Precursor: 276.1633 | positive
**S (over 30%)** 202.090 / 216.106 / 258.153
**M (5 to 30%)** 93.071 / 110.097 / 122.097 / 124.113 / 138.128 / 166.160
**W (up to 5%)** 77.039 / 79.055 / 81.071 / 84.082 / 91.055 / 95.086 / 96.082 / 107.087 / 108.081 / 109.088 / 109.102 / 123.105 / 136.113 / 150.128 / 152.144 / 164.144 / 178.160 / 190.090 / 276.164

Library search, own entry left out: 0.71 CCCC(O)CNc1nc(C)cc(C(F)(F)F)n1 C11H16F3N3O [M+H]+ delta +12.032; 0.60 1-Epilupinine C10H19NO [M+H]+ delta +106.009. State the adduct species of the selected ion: [M+H]+. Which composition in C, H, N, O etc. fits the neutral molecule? C13H25NO3S. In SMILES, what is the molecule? CC(C)C(O)CN1CCCC2(CCS(=O)(=O)C2)C1. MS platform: Bruker timsTOF Pro 2. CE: 40 eV. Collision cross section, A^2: 163.5.
